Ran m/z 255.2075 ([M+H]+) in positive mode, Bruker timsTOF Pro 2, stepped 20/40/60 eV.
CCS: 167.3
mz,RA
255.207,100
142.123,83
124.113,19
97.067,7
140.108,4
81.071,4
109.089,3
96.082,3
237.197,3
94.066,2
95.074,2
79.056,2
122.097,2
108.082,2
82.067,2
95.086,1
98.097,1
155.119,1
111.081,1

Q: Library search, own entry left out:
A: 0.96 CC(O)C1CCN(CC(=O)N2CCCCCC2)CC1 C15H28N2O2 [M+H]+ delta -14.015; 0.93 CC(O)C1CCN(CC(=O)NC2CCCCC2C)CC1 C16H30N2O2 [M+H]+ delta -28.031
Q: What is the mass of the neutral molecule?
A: 254.1994
Q: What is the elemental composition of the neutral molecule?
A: C14H26N2O2
Q: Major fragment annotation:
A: 142.123 C8H16NO+; 140.108 C8H14NO+; 124.113 C8H14N+; 97.067 C6H9O+; 81.071 C6H9+
Q: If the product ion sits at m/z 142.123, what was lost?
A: C6H11NO
Q: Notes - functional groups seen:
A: amide; alcohol; tertiary amine; piperidine
Q: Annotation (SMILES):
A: CC(O)C1CCN(CC(=O)NC2CCCC2)CC1
